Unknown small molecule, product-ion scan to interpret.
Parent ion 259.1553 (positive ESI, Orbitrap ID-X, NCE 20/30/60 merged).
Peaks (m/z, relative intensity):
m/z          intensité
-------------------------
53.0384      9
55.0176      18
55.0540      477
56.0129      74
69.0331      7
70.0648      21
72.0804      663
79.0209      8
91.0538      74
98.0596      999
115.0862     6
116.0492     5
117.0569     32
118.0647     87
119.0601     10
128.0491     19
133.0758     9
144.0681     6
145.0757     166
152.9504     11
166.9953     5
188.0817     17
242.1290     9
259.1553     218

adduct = [M+H]+
formula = C14H18N4O
smiles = O=C(NCCc1ccc2cn[nH]c2c1)N1CCCC1
